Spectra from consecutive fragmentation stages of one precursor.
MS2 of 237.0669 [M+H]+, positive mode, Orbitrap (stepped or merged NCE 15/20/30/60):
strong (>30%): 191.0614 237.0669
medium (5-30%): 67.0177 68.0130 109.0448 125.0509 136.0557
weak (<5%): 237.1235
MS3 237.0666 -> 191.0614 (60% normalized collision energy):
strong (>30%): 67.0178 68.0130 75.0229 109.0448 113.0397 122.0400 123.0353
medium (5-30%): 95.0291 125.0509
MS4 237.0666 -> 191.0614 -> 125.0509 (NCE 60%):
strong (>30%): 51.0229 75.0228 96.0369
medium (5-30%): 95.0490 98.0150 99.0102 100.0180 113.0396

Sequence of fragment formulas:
C11H10FN2O3+ -(CH2O2)-> C10H8FN2O+
Formula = C11H9FN2O3
Smiles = O=C(O)Cc1cc(=O)n(-c2ccc(F)cc2)[nH]1
Name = 2-[1-(4-fluorophenyl)-5-oxo-2,5-dihydro-1H-pyrazol-3-yl]acetic acid
